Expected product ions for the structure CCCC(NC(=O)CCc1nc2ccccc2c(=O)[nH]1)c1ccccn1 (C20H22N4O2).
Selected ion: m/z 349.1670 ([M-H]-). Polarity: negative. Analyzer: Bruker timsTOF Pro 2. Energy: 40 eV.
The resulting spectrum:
# weak (below 5%)
159.057
# medium (5-30%)
173.073, 349.168, 144.033, 158.048
# strong (above 30% of base peak)
171.056, 199.051
